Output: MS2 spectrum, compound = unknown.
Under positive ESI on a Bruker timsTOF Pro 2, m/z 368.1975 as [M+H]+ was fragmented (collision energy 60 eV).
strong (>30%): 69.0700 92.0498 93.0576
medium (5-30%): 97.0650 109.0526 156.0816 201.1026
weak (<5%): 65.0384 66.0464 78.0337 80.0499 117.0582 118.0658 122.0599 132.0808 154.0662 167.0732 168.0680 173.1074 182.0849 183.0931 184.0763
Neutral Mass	367.1896
Precursor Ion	C21H26N3O3+
Fragments	201.1026 C12H13N2O+, 183.0931 C12H11N2+, 156.0816 C11H10N+, 109.0526 C6H7NO+, 97.0650 C6H9O+, 93.0576 C6H7N+, 92.0498 C6H6N+, 69.0700 C5H9+
Formula	C21H25N3O3
Smiles	CC(NC(=O)C1CCCC1)C(=O)Nc1cccc(OCc2ccccn2)c1
